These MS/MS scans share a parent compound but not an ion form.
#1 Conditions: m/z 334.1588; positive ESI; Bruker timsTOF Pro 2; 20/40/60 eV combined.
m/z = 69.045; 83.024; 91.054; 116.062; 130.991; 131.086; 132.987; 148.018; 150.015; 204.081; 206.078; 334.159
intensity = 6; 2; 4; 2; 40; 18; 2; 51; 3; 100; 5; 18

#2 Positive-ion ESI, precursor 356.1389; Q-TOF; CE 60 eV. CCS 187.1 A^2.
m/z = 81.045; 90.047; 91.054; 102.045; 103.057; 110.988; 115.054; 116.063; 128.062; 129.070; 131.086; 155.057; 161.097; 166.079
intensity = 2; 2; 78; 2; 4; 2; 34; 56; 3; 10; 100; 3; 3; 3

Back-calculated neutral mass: 333.1515 from 334.1588 as [M+H]+; 333.1497 from 356.1389 as [M+Na]+.
Q: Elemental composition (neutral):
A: C17H23N3O2S
Q: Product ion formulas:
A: from the [M+H]+ precursor, 131.086 C10H11+, 130.991 C3H3N2O2S+, 91.054 C7H7+, 69.045 C3H5N2+
Q: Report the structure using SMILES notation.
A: Cc1ccc2c(c1)CCC2NS(=O)(=O)c1cnn(CC(C)C)c1
